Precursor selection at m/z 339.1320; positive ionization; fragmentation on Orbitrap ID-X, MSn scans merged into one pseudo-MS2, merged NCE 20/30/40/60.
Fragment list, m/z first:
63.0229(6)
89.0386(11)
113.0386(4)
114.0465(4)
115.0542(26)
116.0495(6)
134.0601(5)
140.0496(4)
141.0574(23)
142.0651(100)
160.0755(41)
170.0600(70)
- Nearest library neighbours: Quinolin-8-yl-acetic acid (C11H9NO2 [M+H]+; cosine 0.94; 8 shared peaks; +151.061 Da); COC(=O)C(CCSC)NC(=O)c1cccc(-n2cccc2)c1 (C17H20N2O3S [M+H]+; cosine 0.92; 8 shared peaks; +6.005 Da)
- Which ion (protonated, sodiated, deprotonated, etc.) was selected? [M+H]+
- Candidate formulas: C17H17F3N2O2 (+1.5 ppm), C14H18F4N2O3 (-1.9 ppm), C15H14N8O2 (+2.2 ppm), C7H15F5N8O2 (+2.7 ppm), C15H22N4OS2 (+3.6 ppm); 36 CHNOPSFCl formulas within 5 ppm
- Molecular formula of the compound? C17H17F3N2O2
- Assign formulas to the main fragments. 170.0600 C11H8NO+; 142.0651 C10H8N+; 141.0574 C10H7N+
- Loss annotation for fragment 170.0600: C6H10F3NO
- Proposed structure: O=C(Cc1cccc2cccnc12)N1CCC(O)(C(F)(F)F)CC1
- Structure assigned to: 1-[4-hydroxy-4-(trifluoromethyl)piperidin-1-yl]-2-(quinolin-8-yl)ethan-1-one
